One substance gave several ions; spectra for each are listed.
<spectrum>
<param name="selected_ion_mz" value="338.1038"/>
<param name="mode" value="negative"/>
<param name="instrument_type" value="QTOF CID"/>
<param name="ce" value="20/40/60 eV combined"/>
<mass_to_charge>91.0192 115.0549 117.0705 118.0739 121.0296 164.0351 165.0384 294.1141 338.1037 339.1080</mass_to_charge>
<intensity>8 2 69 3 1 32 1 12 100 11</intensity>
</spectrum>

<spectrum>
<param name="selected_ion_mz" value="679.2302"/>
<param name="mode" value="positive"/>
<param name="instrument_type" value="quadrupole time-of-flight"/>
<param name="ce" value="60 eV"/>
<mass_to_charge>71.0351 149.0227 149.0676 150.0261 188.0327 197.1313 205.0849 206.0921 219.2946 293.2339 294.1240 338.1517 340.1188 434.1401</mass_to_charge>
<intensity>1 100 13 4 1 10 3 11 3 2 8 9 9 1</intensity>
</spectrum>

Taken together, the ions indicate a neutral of 339.1111 from 338.1038 as [M-H]-; 339.1115 from 679.2302 as [2M+H]+.
{"formula": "C19H17NO5", "fragments": "from the [2M+H]+ precursor, 340.1188 C19H18NO5+; 149.0227 C8H5O3+", "smiles": "O=C(O)C1CN(C(=O)c2cccc3c2OCO3)CC1c1ccccc1"}
